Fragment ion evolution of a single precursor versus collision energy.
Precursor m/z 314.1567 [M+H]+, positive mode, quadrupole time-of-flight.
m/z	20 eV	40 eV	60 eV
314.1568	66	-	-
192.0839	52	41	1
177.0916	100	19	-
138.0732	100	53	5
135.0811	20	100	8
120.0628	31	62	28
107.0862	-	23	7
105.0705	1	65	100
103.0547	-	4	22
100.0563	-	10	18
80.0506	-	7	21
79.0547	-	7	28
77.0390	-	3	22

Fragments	192.0839 C8H12F2NO2+; 138.0732 C5H10F2NO+; 120.0628 C5H8F2N+; 105.0705 C5H10FO+; 103.0547 C8H7+; 100.0563 C5H7FN+; 79.0547 C6H7+; 77.0390 C6H5+
Formula	C16H21F2NO3
Name	1-[4,4-difluoro-2-(hydroxymethyl)pyrrolidin-1-yl]-3-(3,4-dimethylphenoxy)propan-1-one
Smiles	c1c(OCCC(=O)N2CC(F)(F)CC2CO)ccc(C)c1C
